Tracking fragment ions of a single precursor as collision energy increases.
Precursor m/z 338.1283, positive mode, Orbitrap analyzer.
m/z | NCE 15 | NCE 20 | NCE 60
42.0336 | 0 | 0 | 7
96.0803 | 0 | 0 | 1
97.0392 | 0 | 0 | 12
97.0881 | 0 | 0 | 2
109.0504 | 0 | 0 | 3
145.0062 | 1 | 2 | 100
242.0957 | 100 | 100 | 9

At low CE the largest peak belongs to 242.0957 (C10H16N3O2S+); by high CE, 145.0062 (C4H5N2O2S+) is largest.
Which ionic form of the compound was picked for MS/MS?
[M+H]+
Major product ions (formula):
242.0957 C10H16N3O2S+; 145.0062 C4H5N2O2S+; 97.0392 C4H5N2O+
Formula:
C14H19N5O3S
Enter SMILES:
Cn1cc(S(=O)(=O)N2CCC(COc3ncccn3)CC2)cn1
